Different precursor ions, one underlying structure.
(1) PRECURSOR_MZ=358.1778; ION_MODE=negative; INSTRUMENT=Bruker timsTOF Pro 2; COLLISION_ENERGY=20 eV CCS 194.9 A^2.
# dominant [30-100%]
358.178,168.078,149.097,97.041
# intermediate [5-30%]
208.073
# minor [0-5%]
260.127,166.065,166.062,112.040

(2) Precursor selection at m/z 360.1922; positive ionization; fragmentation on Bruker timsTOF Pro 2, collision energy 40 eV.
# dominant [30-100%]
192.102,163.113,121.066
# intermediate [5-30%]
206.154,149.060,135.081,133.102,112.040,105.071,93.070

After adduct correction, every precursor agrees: 359.1851 from 358.1778 as [M-H]-, 359.1849 from 360.1922 as [M+H]+.
1. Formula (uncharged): C19H25N3O4
2. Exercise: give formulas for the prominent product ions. from the [M-H]- precursor, 208.073 C9H10N3O3-, 168.078 C7H10N3O2-, 149.097 C10H13O-, 112.040 C5H6NO2-, 97.041 C4H5N2O-
3. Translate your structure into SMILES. C(=O)(COc1ccc(C(C)C)c(C)c1)N(C)CC(=O)Nc1cc(C)on1
4. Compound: N-methyl-N-{[(5-methyl-1,2-oxazol-3-yl)carbamoyl]methyl}-2-[3-methyl-4-(propan-2-yl)phenoxy]acetamide
